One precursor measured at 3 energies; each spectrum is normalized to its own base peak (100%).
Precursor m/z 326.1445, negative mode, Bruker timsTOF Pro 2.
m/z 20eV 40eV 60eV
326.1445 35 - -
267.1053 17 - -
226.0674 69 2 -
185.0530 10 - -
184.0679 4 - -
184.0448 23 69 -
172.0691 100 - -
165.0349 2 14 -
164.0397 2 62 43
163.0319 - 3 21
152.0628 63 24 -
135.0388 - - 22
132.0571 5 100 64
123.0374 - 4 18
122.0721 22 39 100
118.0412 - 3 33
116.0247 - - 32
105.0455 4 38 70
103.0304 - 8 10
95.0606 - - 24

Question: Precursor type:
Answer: [M-H]-
Question: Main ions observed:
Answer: 267.1053 C12H13F2N4O-, 132.0571 C7H6N3-, 122.0721 C6H8N3-, 118.0412 C6H4N3-, 116.0247 C6H2N3-, 105.0455 C6H5N2-, 103.0304 C6H3N2-, 95.0606 C5H7N2-
Question: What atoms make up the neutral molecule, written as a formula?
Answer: C14H19F2N5O2
Question: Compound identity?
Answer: N-[2-(5-{[1-(difluoromethyl)-3,5-dimethyl-1H-pyrazol-4-yl]methyl}-1,2,4-oxadiazol-3-yl)propan-2-yl]acetamide
Question: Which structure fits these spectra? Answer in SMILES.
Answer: C(c1nc(C(C)(C)NC(C)=O)no1)c1c(C)nn(C(F)F)c1C
